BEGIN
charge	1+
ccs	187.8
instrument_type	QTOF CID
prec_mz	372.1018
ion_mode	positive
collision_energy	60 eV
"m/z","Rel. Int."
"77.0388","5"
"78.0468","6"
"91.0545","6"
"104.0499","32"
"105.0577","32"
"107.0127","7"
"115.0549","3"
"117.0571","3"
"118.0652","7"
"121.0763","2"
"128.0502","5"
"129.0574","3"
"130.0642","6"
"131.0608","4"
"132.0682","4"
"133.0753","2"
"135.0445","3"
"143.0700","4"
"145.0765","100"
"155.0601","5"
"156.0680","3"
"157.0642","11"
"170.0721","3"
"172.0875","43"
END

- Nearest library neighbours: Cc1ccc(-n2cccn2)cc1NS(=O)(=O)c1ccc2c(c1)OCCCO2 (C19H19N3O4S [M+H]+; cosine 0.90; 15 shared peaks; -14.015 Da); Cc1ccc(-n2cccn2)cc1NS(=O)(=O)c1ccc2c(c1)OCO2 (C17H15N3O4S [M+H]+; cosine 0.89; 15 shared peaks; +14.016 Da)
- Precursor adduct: [M+H]+
- Molecular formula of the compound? C18H17N3O4S
- What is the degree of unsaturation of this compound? 12
- What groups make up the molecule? aniline nitrogen; sulfonamide; benzene ring; pyrazole
- Inferred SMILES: Cc1ccc(-n2cccn2)cc1NS(=O)(=O)c1ccc2c(c1)OCCO2
